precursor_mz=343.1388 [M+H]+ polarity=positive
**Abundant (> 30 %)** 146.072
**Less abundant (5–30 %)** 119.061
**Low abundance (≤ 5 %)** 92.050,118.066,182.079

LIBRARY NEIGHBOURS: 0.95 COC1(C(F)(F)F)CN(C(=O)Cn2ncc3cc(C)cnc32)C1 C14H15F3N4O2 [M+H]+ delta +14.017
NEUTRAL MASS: 342.1304
CANDIDATE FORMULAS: C15H17F3N4O2 (+3.4 ppm), C17H18N4O4 (-3.7 ppm), C10H20F2N6O3S (+8.6 ppm); 66 CHNOPSFCl formulas within 10 ppm
FORMULA: C15H17F3N4O2
SMILES: Cc1cnc2c(cnn2CC(=O)N2CCOC(C)C2C(F)(F)F)c1
INSTRUMENT: Bruker timsTOF Pro 2
COLLISION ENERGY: 40 eV
CCS: 172.8
